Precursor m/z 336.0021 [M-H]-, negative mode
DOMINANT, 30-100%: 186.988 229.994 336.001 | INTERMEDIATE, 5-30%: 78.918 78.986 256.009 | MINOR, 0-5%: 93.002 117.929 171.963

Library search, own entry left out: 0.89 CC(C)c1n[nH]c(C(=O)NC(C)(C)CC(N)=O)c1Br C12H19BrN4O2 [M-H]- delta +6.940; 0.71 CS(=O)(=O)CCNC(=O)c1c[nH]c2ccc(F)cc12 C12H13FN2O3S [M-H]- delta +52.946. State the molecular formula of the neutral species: C10H16BrN3O3S. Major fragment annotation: 229.994 C7H9BrN3O-; 186.988 C6H8BrN2-; 78.918 Br-. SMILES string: CC(C)c1n[nH]c(C(=O)NCCS(C)(=O)=O)c1Br. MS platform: Bruker timsTOF Pro 2. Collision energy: 20/40/60 eV combined. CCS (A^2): 178.7.
